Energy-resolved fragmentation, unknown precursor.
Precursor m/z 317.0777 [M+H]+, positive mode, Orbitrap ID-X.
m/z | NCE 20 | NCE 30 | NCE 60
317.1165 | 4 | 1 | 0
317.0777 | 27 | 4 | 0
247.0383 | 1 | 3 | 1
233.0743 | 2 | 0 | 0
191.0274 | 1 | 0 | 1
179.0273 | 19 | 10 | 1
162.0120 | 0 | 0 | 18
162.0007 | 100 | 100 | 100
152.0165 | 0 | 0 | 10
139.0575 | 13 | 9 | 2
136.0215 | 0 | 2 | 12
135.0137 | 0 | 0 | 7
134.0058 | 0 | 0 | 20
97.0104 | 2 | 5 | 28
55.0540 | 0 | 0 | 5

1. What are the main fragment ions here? 179.0273 C8H7N2OS+; 162.0007 C8H4NOS+; 139.0575 C8H11S+; 136.0215 C7H6NS+; 134.0058 C7H4NS+
2. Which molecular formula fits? C16H16N2OS2
3. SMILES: CC(C)(CNC(=O)c1ccc2ncsc2c1)c1ccsc1
